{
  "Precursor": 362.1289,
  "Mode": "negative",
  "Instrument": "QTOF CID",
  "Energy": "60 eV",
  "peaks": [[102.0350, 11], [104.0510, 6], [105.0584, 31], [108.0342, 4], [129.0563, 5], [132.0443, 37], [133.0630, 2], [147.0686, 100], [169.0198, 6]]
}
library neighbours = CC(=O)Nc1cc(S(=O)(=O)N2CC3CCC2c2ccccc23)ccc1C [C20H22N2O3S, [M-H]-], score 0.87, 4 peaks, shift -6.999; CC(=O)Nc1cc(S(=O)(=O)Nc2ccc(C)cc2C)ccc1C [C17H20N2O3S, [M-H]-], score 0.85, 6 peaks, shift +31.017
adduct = [M-H]-
neutral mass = 363.1365
formula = C16H21N5O3S
groups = amide; sulfonamide; benzene ring; piperidine
smiles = CC(=O)Nc1cc(S(=O)(=O)N2CCC(n3cncn3)CC2)ccc1C
